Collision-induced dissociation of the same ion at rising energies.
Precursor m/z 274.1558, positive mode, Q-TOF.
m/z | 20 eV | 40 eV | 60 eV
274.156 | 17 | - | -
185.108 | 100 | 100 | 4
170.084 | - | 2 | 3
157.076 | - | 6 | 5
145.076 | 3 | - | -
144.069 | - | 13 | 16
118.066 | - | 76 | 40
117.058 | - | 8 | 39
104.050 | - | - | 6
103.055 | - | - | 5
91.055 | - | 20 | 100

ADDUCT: [M+H]+
FRAGMENTS: 185.108 C12H13N2+; 144.069 C9H8N2+
FORMULA: C15H19N3O2
SMILES: CCC(NC(=O)COC)c1nc(-c2ccccc2)c[nH]1
